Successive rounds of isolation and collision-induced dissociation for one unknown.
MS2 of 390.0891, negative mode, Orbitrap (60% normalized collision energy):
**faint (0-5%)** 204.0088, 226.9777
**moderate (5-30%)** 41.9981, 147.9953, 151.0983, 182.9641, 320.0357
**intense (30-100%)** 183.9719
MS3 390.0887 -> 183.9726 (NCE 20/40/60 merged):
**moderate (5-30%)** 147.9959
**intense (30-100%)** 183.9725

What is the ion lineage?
C18H18Cl2N5O- -(C10H14N4O)-> C8H4Cl2N-
Adduct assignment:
[M-H]-
Formula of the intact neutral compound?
C18H19Cl2N5O
Any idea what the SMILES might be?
CCn1cnnc1C1CCN(C(=O)c2cc3c(Cl)c(Cl)ccc3[nH]2)CC1
